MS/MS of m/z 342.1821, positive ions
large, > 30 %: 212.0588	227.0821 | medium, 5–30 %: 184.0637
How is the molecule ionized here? [M+H]+. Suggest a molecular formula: C19H23N3O3. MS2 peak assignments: 227.0821 C13H11N2O2+; 212.0588 C12H8N2O2+; 184.0637 C11H8N2O+. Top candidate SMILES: COc1ccccc1Nc1ncccc1C(=O)NC(C)C1CCCO1. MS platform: Bruker timsTOF Pro 2. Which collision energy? 40 eV. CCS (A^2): 187.3.
